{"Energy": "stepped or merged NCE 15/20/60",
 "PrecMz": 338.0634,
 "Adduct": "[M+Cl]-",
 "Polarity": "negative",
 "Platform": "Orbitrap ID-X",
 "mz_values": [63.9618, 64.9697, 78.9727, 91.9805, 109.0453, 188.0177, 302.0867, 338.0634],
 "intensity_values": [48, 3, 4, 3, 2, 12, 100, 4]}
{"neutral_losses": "ClH (hydrogen chloride) to 302.0867", "formula": "C13H18FNO4S", "smiles": "O=S(=O)(Cc1cccc(F)c1)NCC1(O)CCOCC1"}
